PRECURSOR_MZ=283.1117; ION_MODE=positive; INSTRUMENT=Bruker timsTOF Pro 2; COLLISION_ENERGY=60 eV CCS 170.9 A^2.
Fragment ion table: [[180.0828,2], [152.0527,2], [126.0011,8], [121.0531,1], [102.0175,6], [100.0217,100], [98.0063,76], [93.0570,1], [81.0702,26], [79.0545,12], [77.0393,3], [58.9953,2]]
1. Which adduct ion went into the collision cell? [M+H]+
2. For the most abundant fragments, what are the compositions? 126.0011 C5H4NOS+, 100.0217 C4H6NS+, 98.0063 C4H4NS+, 81.0702 C6H9+, 79.0545 C6H7+
3. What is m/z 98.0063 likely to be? C4H4NS+
4. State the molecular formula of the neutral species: C13H18N2O3S
5. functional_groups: ester; amide; methoxy; thiazole
6. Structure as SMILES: COC(=O)C1(NC(=O)c2cnc(C)s2)CCCCC1
